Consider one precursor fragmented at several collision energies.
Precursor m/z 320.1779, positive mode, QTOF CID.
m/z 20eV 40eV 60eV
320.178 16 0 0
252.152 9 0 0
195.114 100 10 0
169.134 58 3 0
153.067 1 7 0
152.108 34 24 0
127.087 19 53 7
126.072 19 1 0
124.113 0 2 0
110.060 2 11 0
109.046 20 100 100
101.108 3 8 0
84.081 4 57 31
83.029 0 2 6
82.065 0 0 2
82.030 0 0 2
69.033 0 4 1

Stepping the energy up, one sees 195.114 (C10H15N2O2+) lose its lead to 109.046 (C7H6F+).
Q: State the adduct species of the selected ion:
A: [M+H]+
Q: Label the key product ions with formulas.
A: 195.114 C10H15N2O2+; 169.134 C9H17N2O+; 127.087 C6H11N2O+; 126.072 C7H9FN+; 110.060 C6H8NO+; 109.046 C7H6F+; 84.081 C5H10N+
Q: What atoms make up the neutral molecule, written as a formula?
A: C17H22FN3O2
Q: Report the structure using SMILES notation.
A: O=C(NCc1cccc(F)c1)NC1CCN(C(=O)C2CC2)CC1
